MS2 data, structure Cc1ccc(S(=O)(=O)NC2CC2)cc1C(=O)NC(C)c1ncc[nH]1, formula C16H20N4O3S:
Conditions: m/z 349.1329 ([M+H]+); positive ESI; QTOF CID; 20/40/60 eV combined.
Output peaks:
mass = 89.0390 90.0466 91.0542 95.0608 106.0658 117.0339 118.0436 130.0663 131.0775 134.0608 146.0974 198.0225 238.0542 255.0809 349.1339
height = 5 6 3 100 2 3 10 5 6 4 3 3 42 9 62
